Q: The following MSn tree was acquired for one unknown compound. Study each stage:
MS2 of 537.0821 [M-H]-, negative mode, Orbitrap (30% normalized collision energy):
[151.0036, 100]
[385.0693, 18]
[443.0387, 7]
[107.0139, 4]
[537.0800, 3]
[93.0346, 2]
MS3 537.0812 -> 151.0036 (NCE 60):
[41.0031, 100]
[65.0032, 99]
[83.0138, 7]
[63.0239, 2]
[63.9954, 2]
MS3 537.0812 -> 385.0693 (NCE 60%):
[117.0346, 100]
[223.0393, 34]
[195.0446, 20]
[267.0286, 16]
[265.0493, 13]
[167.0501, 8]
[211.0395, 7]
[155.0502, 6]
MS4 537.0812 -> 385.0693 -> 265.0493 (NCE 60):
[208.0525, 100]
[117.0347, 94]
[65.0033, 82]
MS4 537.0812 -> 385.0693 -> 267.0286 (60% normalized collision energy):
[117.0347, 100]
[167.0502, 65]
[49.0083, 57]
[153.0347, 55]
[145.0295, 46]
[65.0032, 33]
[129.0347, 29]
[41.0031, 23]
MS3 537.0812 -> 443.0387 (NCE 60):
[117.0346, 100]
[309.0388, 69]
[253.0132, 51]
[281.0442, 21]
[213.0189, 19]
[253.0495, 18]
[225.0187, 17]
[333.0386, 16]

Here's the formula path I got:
C30H17O10- -(C7H4O4)-> C23H13O6- -(C8H6O)-> C15H7O5-
C30H17O10- -(C6H6O)-> C24H11O9-
1. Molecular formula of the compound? C30H18O10
2. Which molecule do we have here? 3,8'-Biapigenin
3. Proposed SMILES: O=c1c(-c2c(O)cc(O)c3c(=O)cc(-c4ccc(O)cc4)oc23)c(-c2ccc(O)cc2)oc2cc(O)cc(O)c12
4. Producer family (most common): Hypericaceae
